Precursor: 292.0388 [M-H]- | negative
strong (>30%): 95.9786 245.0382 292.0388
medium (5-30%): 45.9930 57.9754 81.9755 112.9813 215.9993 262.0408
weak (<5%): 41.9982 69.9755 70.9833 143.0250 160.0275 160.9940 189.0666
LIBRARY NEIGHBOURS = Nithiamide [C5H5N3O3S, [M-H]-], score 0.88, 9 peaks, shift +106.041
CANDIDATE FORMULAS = C9H15ClF3NO2S (-1.1 ppm), C12H11N3O4S (-3.2 ppm), C11H14F2NO2PS (+3.4 ppm), C8H4F5N7 (+4.2 ppm), C12H8F5NO2 (-4.9 ppm); 26 CHNOPSFCl formulas within 5 ppm
FORMULA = C12H11N3O4S
FRAGMENTS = 262.0408 C12H10N2O3S-, 245.0382 C12H9N2O2S-, 215.9993 C10H4N2O2S-, 112.9813 C3HN2OS-, 95.9786 C3N2S-
NEUTRAL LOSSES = NO (nitric oxide) to 262.0408
RDBE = 9
SMILES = CCOc1ccc(C(=O)Nc2ncc([N+](=O)[O-])s2)cc1
INSTRUMENT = Orbitrap ID-X, MSn scans merged into one pseudo-MS2
COLLISION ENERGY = NCE 20/30/40/60 merged
